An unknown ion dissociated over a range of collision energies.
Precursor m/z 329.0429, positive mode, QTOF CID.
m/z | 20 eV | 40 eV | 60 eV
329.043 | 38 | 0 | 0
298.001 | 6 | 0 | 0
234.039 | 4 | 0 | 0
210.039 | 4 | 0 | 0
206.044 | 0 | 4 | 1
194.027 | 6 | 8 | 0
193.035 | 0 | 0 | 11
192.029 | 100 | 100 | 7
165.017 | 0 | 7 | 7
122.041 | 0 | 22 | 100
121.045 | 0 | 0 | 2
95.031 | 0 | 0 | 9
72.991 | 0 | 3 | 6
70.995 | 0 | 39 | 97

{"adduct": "[M+H]+", "formula": "C13H13FN2O3S2", "smiles": "s1cc(CS(=O)(=O)CC(=O)NC)nc1-c1ccc(F)cc1"}
